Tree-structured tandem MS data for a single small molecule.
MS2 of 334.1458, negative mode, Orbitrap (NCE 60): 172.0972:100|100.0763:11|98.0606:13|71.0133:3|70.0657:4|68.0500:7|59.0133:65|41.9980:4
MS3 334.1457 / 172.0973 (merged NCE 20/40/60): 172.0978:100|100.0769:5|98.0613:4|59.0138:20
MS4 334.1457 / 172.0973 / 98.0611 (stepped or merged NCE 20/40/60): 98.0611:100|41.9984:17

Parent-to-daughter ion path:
C18H21FNO4-, minus C10H7FO gives C8H14NO3-, minus C3H6O2 gives C5H8NO-
ADDUCT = [M-H]-
FORMULA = C18H22FNO4
SMILES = O=C(O)CCN(CC1CCCO1)C(=O)C1CCc2cc(F)ccc21
